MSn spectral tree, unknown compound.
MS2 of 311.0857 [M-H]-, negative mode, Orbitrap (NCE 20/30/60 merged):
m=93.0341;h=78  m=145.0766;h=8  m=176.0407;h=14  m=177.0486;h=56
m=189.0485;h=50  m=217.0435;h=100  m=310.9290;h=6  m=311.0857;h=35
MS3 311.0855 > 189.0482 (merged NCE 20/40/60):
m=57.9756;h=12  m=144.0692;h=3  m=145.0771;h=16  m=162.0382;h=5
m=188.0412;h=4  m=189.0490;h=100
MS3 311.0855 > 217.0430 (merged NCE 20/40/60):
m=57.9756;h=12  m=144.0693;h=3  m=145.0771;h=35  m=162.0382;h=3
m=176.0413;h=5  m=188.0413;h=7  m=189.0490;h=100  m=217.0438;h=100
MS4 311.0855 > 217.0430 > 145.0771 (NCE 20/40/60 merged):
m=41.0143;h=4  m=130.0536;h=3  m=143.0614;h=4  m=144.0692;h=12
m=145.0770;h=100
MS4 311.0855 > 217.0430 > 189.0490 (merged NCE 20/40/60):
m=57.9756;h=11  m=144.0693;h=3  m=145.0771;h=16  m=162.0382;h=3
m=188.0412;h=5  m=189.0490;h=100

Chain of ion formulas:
C17H15N2O2S- -(C7H6O2)-> C10H9N2S-
C17H15N2O2S- -(C6H6O)-> C11H9N2OS- -(C2OS)-> C9H9N2-
C17H15N2O2S- -(C6H6O)-> C11H9N2OS- -(CO)-> C10H9N2S-
FORMULA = C17H16N2O2S
SMILES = Cc1cc2nc(SCC(=O)c3ccc(O)cc3)[nH]c2cc1C
